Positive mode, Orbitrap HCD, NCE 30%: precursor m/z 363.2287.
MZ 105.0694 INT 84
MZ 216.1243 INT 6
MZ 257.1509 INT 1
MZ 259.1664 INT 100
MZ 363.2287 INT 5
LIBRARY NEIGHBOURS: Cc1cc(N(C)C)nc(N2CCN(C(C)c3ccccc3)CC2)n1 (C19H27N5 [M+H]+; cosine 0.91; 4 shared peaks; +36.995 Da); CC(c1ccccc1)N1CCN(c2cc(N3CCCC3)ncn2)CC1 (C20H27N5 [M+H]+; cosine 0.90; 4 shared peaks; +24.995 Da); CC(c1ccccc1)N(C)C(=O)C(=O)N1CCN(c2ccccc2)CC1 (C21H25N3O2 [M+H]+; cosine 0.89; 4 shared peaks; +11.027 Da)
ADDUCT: [M+H]+
NEUTRAL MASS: 362.2219
FORMULA: C21H26N6
FRAGMENTS: 259.1664 C13H19N6+, 216.1243 C11H14N5+, 105.0694 C8H9+
SMILES: Cc1cc(C)n(-c2cc(N3CCN(C(C)c4ccccc4)CC3)ncn2)n1
NAME: 4-(3,5-dimethyl-1H-pyrazol-1-yl)-6-[4-(1-phenylethyl)piperazin-1-yl]pyrimidine
